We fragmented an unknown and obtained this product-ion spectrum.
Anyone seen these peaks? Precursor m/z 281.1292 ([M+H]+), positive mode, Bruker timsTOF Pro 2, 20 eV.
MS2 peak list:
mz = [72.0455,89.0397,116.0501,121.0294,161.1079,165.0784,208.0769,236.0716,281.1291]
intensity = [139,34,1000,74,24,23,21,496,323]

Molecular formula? C17H16N2O2
Annotation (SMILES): CN(C)C(=O)c1ccccc1OCc1cccc(C#N)c1
What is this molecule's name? 2-[(3-cyanophenyl)methoxy]-N,N-dimethylbenzamide
